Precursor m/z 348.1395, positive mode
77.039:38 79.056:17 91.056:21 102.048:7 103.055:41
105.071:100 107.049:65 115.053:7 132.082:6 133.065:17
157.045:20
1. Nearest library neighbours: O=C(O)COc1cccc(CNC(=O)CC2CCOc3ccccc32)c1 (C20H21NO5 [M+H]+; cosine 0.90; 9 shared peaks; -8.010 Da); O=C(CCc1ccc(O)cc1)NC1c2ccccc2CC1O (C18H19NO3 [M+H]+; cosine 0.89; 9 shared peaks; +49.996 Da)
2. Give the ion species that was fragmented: [M+H]+
3. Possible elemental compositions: C10H27ClN5O2PS (+3.1 ppm), C19H19F2NO3 (-3.1 ppm), C13H24ClF2NO5 (+3.2 ppm), C9H23ClFN7O2S (+4.5 ppm); 71 CHNOPSFCl formulas within 10 ppm
4. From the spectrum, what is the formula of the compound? C19H19F2NO3
5. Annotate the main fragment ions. 133.065 C9H9O+, 107.049 C7H7O+, 77.039 C6H5+
6. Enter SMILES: c1(OC(F)F)ccc(CCC(=O)NC2c3ccccc3CC2O)cc1
7. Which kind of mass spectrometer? Bruker timsTOF Pro 2
8. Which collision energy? 60 eV
9. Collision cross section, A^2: 258.8
